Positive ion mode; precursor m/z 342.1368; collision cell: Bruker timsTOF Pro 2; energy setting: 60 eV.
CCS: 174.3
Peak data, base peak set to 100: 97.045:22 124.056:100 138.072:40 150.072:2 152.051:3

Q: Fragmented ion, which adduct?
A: [M+H]+
Q: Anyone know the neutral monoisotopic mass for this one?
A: 341.1288
Q: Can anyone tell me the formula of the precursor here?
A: C17H17FN5O2+
Q: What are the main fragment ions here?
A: 138.072 C8H9FN+; 124.056 C7H7FN+; 97.045 C6H6F+
Q: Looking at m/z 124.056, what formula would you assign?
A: C7H7FN+
Q: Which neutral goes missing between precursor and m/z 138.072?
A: C9H8N4O2
Q: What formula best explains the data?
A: C17H16FN5O2
Q: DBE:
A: 12
Q: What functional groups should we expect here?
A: amide; tertiary amine; benzene ring; pyridine; aryl fluoride
Q: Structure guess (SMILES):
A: CN(Cc1nc(-c2ccccn2)no1)C(C(N)=O)c1cccc(F)c1
